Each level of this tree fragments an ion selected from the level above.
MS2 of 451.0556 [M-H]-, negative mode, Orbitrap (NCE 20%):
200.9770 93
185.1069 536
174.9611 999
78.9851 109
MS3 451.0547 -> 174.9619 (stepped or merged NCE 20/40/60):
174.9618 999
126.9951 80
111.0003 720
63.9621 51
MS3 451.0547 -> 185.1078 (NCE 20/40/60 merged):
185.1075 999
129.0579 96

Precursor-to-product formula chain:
C20H20ClN2O4S2- -(C14H16N2O2S)-> C6H4ClO2S-
C20H20ClN2O4S2- -(C8H7ClO4S2)-> C12H13N2-
1. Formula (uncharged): C20H21ClN2O4S2
2. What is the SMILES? O=S(=O)(c1ccc(Cl)cc1)C1CS(=O)(=O)CC1NCCc1c[nH]c2ccccc12
